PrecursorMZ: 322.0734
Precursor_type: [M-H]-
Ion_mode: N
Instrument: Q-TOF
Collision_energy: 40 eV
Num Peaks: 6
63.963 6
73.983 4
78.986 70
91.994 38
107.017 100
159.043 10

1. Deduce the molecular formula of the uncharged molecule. C13H16F3NO3S
2. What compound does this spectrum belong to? 2-methanesulfonyl-N-{[2-methyl-4-(trifluoromethyl)phenyl]methyl}propanamide
3. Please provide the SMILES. Cc1cc(C(F)(F)F)ccc1CNC(=O)C(C)S(C)(=O)=O
